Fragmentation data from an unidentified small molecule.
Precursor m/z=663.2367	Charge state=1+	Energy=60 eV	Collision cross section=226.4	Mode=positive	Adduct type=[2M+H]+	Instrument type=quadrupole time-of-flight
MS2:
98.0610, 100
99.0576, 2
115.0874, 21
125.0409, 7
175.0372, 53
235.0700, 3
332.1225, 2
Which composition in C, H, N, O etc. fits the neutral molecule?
C14H16F3N3O3
Proposed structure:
CN1CC(NC(=O)NCc2ccc(OC(F)F)cc2F)CC1=O
